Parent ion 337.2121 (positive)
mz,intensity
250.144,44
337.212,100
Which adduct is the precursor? [M+H]+
Molecular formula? C18H28N2O4
Which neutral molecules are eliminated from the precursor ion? C4H9NO (morpholine) to 250.144
Identify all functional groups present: amide, tertiary amine, benzene ring, morpholine
Assigned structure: O(CC)c1cc(OCC)cc(C(=O)NCCCN2CCOCC2)c1
Identity: 3,5-diethoxy-N-(3-morpholin-4-ylpropyl)benzamide
Instrument: Orbitrap ID-X
Which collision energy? 20% (normalized)
